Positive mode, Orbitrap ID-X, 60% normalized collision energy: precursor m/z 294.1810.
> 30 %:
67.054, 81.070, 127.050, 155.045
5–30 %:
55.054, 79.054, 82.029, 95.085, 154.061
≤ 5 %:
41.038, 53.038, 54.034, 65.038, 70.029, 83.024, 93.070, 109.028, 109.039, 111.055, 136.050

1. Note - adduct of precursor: [M+H]+
2. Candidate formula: C15H23N3O3
3. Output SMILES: COc1ccc(C(=O)NC(CCO)C2CCCCC2)nn1
